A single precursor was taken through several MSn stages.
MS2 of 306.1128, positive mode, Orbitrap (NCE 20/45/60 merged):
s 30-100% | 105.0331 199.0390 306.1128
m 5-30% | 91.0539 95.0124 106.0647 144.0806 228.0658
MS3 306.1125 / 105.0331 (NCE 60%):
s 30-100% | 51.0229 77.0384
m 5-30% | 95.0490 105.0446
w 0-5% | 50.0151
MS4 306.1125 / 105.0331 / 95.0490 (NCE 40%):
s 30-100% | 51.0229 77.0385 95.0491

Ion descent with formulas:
C19H16NO3+, minus C12H11NO2 gives C7H5O+
ADDUCT: [M+H]+
FORMULA: C19H15NO3
SMILES: Cc1cccc(NC(=O)c2ccc(C(=O)c3ccccc3)o2)c1
